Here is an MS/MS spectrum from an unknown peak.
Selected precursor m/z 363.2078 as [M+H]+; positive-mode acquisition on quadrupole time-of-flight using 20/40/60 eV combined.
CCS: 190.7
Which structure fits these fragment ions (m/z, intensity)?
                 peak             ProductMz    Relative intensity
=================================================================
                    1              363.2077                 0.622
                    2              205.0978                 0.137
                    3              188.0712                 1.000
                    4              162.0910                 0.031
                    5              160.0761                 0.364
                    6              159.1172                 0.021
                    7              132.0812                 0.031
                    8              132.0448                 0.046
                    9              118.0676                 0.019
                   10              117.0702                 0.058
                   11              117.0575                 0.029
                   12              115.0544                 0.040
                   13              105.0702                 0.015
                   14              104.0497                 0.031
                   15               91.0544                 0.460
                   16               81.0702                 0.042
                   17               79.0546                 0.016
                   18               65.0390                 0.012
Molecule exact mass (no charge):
362.1994
Candidate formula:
C23H26N2O2
Degrees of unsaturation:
12
Predicted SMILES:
O=C(NCC1(c2ccccc2)CCCC1)c1cccc(N2CCCC2=O)c1
